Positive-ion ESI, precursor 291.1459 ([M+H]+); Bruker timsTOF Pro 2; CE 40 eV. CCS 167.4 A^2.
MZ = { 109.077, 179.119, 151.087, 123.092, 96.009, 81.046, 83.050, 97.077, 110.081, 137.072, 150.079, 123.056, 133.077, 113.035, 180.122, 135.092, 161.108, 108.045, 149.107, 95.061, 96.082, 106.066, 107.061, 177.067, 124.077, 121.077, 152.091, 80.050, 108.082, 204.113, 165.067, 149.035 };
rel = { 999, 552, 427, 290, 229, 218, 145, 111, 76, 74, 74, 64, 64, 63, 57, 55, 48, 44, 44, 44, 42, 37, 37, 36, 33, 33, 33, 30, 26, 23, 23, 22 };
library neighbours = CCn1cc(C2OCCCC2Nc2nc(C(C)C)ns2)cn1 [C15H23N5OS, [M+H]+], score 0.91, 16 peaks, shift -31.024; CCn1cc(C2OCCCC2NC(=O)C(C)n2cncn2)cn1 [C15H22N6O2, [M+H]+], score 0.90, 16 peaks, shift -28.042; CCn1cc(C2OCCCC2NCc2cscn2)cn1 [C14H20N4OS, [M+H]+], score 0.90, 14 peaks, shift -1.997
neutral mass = 290.1379
formula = C14H18N4O3
precursor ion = C14H19N4O3+
smiles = C(C)n1cc(C2OCCCC2NC(=O)c2ccon2)cn1
name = N-[(2R,3S)-2-(1-ethyl-1H-pyrazol-4-yl)oxan-3-yl]-1,2-oxazole-3-carboxamide
